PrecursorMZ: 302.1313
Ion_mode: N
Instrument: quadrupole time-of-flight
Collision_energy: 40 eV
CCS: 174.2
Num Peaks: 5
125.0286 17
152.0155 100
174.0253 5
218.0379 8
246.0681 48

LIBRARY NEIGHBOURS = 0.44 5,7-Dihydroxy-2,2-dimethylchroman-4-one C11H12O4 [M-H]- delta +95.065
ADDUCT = [M-H]-
NEUTRAL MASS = 303.1383
CANDIDATE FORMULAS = C16H18FN3O2 (+0.9 ppm), C18H22ClNO (-1.4 ppm), C9H23F2N5S2 (+7.5 ppm), C10H23ClFN3O4 (+8.1 ppm); 28 CHNOPSFCl formulas within 10 ppm
FORMULA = C16H18FN3O2
SMILES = CCn1cc(C(=O)Nc2ccc(F)cc2OCC2CC2)cn1
